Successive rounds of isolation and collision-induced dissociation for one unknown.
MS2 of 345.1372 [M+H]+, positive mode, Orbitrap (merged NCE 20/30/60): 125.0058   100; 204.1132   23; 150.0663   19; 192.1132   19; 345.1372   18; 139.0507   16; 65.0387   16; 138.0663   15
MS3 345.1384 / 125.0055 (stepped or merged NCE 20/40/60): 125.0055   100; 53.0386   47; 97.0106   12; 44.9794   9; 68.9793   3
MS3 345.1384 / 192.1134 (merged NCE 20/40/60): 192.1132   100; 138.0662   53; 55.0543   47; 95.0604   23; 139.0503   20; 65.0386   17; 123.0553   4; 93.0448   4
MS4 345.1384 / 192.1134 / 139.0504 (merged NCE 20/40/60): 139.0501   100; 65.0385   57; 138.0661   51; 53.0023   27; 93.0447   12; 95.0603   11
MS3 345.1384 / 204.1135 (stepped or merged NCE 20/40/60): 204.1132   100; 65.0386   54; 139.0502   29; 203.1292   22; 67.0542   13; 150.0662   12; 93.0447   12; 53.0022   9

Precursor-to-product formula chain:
C17H21N4O2S+, minus C11H16N4O gives C6H5OS+
C17H21N4O2S+, minus C7H7NOS gives C10H14N3O+
C17H21N4O2S+, minus C6H7NOS gives C11H14N3O+
Formula	C17H20N4O2S
Smiles	Cc1ccc(C(=O)NC(C)C2CN(C(=O)c3ccc(C)s3)C2)nn1
